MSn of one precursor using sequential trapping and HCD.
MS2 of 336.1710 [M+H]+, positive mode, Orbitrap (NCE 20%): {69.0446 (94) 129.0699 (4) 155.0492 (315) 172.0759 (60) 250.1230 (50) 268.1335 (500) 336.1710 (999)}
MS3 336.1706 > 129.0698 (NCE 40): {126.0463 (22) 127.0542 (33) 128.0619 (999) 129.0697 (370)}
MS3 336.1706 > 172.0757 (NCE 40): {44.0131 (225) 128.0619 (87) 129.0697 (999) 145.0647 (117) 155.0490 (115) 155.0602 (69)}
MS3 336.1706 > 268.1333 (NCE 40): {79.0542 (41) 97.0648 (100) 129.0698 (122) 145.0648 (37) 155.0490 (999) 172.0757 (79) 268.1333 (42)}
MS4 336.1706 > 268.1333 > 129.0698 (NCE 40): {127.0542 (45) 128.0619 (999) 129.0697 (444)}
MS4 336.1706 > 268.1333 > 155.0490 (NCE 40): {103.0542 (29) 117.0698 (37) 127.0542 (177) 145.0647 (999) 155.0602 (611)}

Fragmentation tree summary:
C20H22N3O2+ -(C10H13N3O2)-> C10H9+
C20H22N3O2+ -(C9H12N2O)-> C11H10NO+
C20H22N3O2+ -(C3H4N2)-> C17H18NO2+ -(C7H9NO2)-> C10H9+
C20H22N3O2+ -(C3H4N2)-> C17H18NO2+ -(C6H11NO)-> C11H7O+
Formula	C20H21N3O2
Smiles	O=C(NC1CC(Cn2ccnc2)CC1O)c1ccc2ccccc2c1
